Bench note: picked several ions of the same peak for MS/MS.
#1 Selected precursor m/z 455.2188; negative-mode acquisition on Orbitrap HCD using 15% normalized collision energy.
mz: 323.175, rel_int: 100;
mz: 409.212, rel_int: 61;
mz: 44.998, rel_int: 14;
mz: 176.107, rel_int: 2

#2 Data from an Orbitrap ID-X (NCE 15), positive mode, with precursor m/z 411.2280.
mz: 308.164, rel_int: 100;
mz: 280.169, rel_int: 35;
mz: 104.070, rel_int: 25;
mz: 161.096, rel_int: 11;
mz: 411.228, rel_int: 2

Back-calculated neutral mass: 410.2206 from 455.2188 as [M+HCOO]-; 410.2207 from 411.2280 as [M+H]+.
Formula: C24H30N2O4
Fragments: from the [M+H]+ precursor, 308.164 C20H22NO2+; 280.169 C19H22NO+; 161.096 C11H13O+; 104.070 C4H10NO2+
Smiles: COC(=O)CCNC(=O)C(Cc1ccccc1)NC(=O)c1ccc(C(C)(C)C)cc1
